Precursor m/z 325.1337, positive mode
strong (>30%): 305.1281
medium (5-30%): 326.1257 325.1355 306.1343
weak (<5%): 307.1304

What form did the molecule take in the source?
[M+Na]+
Elemental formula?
C14H20F2N2O3
Formula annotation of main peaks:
305.1281 C14H19FN2NaO3+
Give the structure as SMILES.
CCCNC(=O)NCCc1ccc(OC)c(OC(F)F)c1
Which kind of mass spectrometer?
Bruker timsTOF Pro 2
CE:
20 eV
CCS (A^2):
169.4
